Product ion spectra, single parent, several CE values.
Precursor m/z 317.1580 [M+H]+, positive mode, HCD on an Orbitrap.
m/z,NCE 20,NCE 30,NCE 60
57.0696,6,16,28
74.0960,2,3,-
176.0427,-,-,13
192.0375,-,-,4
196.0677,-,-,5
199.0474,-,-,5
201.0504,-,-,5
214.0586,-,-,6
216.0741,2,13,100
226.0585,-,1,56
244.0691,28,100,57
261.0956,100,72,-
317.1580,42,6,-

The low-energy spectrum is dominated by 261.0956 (C10H12F3N4O+), the high-energy spectrum by 216.0741 (C9H9F3N3+).
Question: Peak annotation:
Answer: 261.0956 C10H12F3N4O+, 244.0691 C10H9F3N3O+, 226.0585 C10H7F3N3+, 216.0741 C9H9F3N3+, 176.0427 C6H5F3N3+, 57.0696 C4H9+
Question: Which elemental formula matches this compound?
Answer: C14H19F3N4O
Question: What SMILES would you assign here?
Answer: n1ccc(C(F)(F)F)nc1N1CCC(C(=O)NC(C)(C)C)C1
